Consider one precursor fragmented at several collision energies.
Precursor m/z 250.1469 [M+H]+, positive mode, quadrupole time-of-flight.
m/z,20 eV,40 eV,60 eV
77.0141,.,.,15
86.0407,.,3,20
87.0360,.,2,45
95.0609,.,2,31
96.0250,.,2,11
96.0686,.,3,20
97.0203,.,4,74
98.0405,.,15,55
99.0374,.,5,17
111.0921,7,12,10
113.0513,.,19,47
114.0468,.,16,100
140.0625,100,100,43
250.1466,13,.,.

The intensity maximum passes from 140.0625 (C6H7FN3+) at low energy to 114.0468 (C4H5FN3+) at high energy.
1. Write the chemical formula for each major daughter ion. 140.0625 C6H7FN3+; 114.0468 C4H5FN3+; 111.0921 C6H11N2+; 99.0374 C4H4FN2+; 97.0203 C4H2FN2+; 95.0609 C5H7N2+; 77.0141 C4HN2+
2. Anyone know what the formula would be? C12H16FN5
3. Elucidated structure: CC(C)c1nccn1CCNc1ncc(F)cn1
